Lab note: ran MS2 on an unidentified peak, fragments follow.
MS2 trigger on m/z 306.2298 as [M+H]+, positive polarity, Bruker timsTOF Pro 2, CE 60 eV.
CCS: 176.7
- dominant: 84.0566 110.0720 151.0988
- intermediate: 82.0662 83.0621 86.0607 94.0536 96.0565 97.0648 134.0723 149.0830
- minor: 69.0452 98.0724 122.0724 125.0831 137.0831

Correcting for [M+H]+, the parent compound comes out at 306.2298 - 1.0073 = 305.2225 Da.
10 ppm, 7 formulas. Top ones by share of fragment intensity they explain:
C13H28FN5O2 -0.6 ppm, 100%
C14H32N3O2P -2.3 ppm, 78%
C16H27N5O +3.2 ppm, 100%
Parsimony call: C16H27N5O (+3.2 ppm, RDBE 6) beats C13H28FN5O2, which covers the fragments equally but needs more heteroatom kinds.
Observed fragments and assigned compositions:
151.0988 C7H11N4+, loss of C9H17NO
149.0830 C7H9N4+, loss of C9H19NO
134.0723 C7H8N3+, loss of C9H20N2O
110.0720 C5H8N3+, loss of C11H20N2O
97.0648 C6H9O+, loss of C10H19N5
96.0565 C4H6N3+, loss of C12H22N2O
84.0566 C3H6N3+, loss of C13H22N2O
83.0621 C4H7N2+, loss of C12H21N3O
82.0662 C5H8N+, loss of C11H20N4O
Suggested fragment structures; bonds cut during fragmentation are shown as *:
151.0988 *C1Cn2c(C)nnc2CN1C
149.0830 *C1Cn2c(C)nnc2CN1C
110.0720 *Cc1nnc(C)n1C*
84.0566 *c1nnc(C)n1*
Final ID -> Cc1nnc2n1CC(C(=O)N(C)C1CCCCCC1)N(C)C2 | C16H27N5O
